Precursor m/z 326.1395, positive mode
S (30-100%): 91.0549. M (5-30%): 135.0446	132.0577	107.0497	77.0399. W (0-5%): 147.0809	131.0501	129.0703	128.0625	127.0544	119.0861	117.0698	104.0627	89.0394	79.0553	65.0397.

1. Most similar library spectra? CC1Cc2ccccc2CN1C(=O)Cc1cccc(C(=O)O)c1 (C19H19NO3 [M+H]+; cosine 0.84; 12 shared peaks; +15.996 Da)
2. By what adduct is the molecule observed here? [M+H]+
3. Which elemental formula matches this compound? C19H19NO4
4. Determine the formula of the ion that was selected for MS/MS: C19H20NO4+
5. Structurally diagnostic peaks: 91.0549 = benzyl/tropylium; 77.0399 = phenyl
6. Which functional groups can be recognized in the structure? carboxylic acid; amide; benzene ring
7. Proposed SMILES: CC(NC(=O)Cc1cccc(C(=O)O)c1)C1COc2ccccc21
8. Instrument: Bruker timsTOF Pro 2
9. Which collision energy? 60 eV
10. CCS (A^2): 174.0
